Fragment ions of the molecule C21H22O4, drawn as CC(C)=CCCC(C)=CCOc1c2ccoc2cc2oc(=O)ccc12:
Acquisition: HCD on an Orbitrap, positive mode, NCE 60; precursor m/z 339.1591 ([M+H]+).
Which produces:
strong (>30%): 131.049 147.044 203.034 [C11H7O4+]
medium (5-30%): 81.070 [C6H9+] 91.054 103.054 119.049 159.044 [C10H7O2+]
